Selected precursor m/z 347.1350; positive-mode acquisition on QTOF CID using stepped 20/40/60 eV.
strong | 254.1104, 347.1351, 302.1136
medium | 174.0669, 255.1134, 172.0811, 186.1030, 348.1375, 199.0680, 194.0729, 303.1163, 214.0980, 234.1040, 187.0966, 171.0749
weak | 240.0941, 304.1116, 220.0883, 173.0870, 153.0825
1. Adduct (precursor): [M+H]+
2. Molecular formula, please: C14H20F2N4O2S
3. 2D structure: CSCCC(NC(=O)c1c(C(F)F)nc2n1CCCC2)C(N)=O
